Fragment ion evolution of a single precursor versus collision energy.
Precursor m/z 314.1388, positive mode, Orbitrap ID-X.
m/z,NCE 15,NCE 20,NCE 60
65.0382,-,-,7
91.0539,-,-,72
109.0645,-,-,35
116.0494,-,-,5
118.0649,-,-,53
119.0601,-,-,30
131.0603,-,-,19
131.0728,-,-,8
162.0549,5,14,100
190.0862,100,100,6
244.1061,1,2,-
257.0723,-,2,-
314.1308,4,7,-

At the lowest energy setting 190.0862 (C11H12NO2+) is the base peak; at the highest, 162.0549 (C9H8NO2+) is.
{"adduct": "[M+H]+", "fragments": "190.0862 C11H12NO2+, 162.0549 C9H8NO2+, 118.0649 C8H8N+, 109.0645 C7H9O+, 91.0539 C7H7+", "formula": "C18H19NO4", "smiles": "COc1ccccc1OCCCn1c(=O)oc2ccc(C)cc21"}
